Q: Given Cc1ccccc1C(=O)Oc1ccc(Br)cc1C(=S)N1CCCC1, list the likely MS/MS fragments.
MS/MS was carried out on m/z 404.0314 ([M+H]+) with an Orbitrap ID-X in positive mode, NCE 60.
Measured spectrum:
- 65.0383 3
- 91.0538 65 (C7H7+)
- 107.0487 3 (C7H7O+)
- 109.0644 20 (C7H9O+)
- 119.0488 100 (C8H7O+)
